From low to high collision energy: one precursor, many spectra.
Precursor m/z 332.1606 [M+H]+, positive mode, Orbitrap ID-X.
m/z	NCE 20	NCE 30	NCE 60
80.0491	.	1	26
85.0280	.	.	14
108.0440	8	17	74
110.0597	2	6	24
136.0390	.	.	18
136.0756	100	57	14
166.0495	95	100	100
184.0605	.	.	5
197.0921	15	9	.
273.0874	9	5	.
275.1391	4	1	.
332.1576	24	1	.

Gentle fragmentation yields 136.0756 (C8H10NO+) as the main ion, while stronger fragmentation makes 166.0495 (C8H8NO3+) the main ion.
- Major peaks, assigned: 197.0921 C9H13N2O3+, 166.0495 C8H8NO3+, 136.0756 C8H10NO+, 136.0390 C7H6NO2+, 110.0597 C6H8NO+, 108.0440 C6H6NO+, 80.0491 C5H6N+
- what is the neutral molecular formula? C17H21N3O4
- Best-matching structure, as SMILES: CCOc1ncccc1CN(C)C(=O)c1ccc(OC)nc1OC
